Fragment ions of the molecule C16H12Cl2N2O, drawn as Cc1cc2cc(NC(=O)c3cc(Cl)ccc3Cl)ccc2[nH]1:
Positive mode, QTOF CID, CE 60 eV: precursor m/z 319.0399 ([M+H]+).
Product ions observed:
mz,intensity,formula
144.9613,100,C6H3Cl2+
108.9845,32,C6H2Cl+
103.0548,9,
130.0660,7,C9H8N+
145.0771,5,C9H9N2+
133.0529,5,
118.0659,4,C8H8N+
